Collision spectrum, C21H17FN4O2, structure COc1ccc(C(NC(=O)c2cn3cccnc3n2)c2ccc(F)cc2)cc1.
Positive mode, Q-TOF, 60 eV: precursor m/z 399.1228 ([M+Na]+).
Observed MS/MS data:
+++ [above 30% of base peak] at m/z 171.0605 [C12H8F+],172.0687 [C12H9F+],183.0606 [C13H8F+],184.0685 [C13H9F+],200.0632,215.0864 [C14H12FO+].
++ [5-30%] at m/z 165.0696 [C13H9+],199.0561 [C13H8FO+].
+ [below 5%] at m/z 152.0636,159.0657,170.0508,182.0523 [C13H7F+],187.0868,199.0473.
